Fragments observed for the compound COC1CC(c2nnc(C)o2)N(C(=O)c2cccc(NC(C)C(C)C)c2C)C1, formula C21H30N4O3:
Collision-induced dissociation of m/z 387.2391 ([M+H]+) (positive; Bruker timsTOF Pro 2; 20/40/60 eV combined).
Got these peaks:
79.0549 ... 0.03
106.0655 ... 0.14
133.0906 ... 0.03
134.0604 ... 0.04
134.0968 ... 0.03
176.1436 ... 0.11
204.1394 ... 1.00
387.2399 ... 0.03
Collision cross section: 200.2
